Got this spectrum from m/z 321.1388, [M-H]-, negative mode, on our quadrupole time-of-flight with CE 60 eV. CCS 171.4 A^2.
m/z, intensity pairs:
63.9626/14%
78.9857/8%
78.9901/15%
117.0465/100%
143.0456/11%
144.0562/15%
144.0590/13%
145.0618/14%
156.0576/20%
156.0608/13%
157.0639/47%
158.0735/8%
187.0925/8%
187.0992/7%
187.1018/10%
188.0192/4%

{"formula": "C15H22N4O2S", "smiles": "CCS(=O)(=O)CC(C)N(C)Cc1nc(N)c2ccccc2n1", "name": "2-({[1-(ethanesulfonyl)propan-2-yl](methyl)amino}methyl)quinazolin-4-amine"}
